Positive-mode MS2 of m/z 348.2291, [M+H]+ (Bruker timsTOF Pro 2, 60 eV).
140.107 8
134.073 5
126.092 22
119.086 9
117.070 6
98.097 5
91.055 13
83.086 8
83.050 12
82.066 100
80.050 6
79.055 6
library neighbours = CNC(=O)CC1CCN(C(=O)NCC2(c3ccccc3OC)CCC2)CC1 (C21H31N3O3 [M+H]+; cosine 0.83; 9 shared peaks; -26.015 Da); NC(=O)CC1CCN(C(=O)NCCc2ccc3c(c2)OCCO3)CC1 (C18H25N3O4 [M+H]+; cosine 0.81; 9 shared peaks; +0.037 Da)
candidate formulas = C19H29N3O3 (+2.7 ppm), C14H30ClN7O (+5.1 ppm), C16H33N3O3S (-7.0 ppm), C16H30F5NO (-8.4 ppm), C17H28F3N3O (+9.7 ppm); 20 CHNOPSFCl formulas within 10 ppm
formula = C19H29N3O3
fragments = 140.107 C8H14NO+, 126.092 C7H12NO+, 119.086 C9H11+, 91.055 C7H7+, 83.086 C6H11+, 83.050 C5H7O+, 82.066 C5H8N+, 79.055 C6H7+
diagnostic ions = 91.055 = benzyl/tropylium
smiles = CNC(=O)CC1CCN(C(=O)NCCc2cc(C)ccc2OC)CC1
